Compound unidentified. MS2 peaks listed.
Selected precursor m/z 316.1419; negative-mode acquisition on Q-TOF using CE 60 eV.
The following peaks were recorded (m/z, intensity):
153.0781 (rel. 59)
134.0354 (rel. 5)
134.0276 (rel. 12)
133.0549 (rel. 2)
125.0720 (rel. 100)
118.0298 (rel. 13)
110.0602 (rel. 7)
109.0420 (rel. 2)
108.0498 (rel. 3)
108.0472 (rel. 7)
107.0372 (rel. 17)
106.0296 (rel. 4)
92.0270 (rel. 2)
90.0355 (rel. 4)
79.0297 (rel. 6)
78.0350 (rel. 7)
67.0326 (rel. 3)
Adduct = [M-H]-
Formula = C15H19N5O3
Smiles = COc1ccc(NC(=O)Cn2nnnc2C2CCOCC2)cc1
